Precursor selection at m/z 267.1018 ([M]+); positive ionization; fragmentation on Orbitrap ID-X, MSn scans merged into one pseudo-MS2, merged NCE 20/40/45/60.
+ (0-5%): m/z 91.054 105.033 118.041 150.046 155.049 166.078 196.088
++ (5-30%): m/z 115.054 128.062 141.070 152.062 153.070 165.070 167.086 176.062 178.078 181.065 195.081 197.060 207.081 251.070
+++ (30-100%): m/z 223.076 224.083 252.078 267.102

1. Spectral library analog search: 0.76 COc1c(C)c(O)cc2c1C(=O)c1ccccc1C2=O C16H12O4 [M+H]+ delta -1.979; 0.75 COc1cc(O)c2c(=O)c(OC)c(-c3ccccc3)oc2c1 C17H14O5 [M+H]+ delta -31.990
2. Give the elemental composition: C17H15O3+
3. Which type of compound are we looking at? Phenylpropanoids and polyketides > Flavonoids > O-methylated flavonoids
4. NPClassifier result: Shikimates and Phenylpropanoids > Flavonoids
5. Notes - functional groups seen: phenol; methoxy; benzene ring
6. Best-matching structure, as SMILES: c1(O)cc2[o+]c(-c3ccccc3)ccc2c(OC)c1C
7. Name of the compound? Dracorhodin
8. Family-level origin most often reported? Arecaceae
